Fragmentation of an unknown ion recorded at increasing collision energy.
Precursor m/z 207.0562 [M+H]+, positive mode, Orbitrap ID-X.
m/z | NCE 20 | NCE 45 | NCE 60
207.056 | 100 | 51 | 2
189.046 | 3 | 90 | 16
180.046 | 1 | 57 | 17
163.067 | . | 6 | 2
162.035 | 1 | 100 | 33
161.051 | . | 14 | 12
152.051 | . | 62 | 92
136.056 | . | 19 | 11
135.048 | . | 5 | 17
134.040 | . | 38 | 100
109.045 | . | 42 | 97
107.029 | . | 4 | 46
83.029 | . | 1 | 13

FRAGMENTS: 189.046 C10H6FN2O+; 161.051 C9H6FN2+; 109.045 C7H6F+; 107.029 C7H4F+
FORMULA: C10H7FN2O2
NAME: 5-fluoro-2-(1H-imidazol-1-yl)benzoic acid
SMILES: O=C(O)c1cc(F)ccc1-n1ccnc1
